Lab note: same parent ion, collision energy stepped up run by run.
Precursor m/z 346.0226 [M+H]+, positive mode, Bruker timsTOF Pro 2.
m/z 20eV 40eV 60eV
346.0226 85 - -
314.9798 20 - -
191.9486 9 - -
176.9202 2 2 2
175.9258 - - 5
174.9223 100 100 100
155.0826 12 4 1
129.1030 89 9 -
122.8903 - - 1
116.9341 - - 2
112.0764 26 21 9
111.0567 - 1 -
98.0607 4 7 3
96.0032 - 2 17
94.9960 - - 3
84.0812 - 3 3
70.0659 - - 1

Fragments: 314.9798 C11H12BrN2O2S+; 174.9223 C5H4BrS+; 155.0826 C7H11N2O2+; 129.1030 C6H13N2O+; 112.0764 C6H10NO+; 96.0032 C5H4S+
Formula: C12H16BrN3O2S
Smiles: CN1CC(NC(=O)NCc2ccsc2Br)CCC1=O
